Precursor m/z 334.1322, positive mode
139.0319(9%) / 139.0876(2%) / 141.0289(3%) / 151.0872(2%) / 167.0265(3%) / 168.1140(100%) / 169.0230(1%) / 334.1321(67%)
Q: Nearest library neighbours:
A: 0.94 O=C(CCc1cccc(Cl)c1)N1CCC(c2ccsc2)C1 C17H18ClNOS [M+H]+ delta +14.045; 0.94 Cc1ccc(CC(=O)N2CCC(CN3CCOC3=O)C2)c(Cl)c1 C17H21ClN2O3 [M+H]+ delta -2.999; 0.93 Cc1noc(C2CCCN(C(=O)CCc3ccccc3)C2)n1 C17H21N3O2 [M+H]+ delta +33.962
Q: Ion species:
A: [M+H]+
Q: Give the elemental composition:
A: C17H20ClN3O2
Q: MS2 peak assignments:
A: 168.1140 C8H14N3O+; 139.0319 C8H8Cl+
Q: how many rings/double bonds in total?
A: 9
Q: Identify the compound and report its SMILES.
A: Cc1noc(C2CCCN(C(=O)CCc3ccccc3Cl)C2)n1
Q: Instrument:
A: Bruker timsTOF Pro 2
Q: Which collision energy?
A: 20 eV
Q: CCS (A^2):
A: 167.0
